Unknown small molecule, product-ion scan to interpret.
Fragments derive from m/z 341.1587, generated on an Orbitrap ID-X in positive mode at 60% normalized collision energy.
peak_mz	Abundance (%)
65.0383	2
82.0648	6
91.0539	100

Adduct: [M+H]+
Deduce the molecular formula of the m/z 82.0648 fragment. C5H8N+
What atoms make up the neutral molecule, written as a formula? C16H19F3N4O
Propose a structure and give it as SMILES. Cn1c(C(F)(F)F)nn(C2CCN(Cc3ccccc3)CC2)c1=O
